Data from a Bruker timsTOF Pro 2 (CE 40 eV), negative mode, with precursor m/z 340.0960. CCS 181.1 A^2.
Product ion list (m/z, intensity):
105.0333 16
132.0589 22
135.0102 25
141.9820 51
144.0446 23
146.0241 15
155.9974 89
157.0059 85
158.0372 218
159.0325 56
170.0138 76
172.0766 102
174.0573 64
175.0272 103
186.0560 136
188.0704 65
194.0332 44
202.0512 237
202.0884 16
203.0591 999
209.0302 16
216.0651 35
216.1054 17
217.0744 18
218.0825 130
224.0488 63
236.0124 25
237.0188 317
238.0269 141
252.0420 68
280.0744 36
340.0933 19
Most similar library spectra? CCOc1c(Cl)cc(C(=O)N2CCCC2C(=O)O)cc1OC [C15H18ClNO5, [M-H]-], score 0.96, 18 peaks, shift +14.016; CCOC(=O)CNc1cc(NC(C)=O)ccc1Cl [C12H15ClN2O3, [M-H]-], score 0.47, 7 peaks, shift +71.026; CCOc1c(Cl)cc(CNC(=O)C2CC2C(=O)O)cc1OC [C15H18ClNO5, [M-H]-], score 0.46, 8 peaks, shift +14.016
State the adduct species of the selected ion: [M-H]-
Exact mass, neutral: 341.1030
Determine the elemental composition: C16H20ClNO5
Fragment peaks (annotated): 238.0269 C11H9ClNO3-; 218.0825 C12H12NO3-; 203.0591 C11H9NO3-; 202.0512 C11H8NO3-; 186.0560 C11H8NO2-
Can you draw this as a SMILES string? CCCOc1c(Cl)cc(C(=O)N2CCCC2C(=O)O)cc1OC
State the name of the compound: (2R)-1-(3-chloro-5-methoxy-4-propoxybenzoyl)pyrrolidine-2-carboxylic acid
